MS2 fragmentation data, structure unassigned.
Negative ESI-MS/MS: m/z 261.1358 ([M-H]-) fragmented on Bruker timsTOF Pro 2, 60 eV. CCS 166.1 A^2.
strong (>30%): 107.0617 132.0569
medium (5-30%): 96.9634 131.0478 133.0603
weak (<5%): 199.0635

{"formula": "C13H18N4O2", "smiles": "C1(=O)NCCN(C(=O)c2n[nH]c3c2CCC3)C1(C)C", "name": "4-{1H,4H,5H,6H-cyclopenta[c]pyrazole-3-carbonyl}-3,3-dimethylpiperazin-2-one"}
